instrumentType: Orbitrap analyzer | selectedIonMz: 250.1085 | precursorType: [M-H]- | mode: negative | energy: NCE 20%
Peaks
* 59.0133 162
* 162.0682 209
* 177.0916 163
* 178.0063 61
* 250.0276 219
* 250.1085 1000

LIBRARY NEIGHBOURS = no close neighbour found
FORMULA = C13H17NO4
FRAGMENTS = 177.0916 C11H13O2-, 162.0682 C10H10O2-, 59.0133 C2H3O2-
CLASS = Organoheterocyclic compounds > Tetrahydroisoquinolines
SMILES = c1(OC)cc2c(cc1OC)CCNC2CC(=O)O
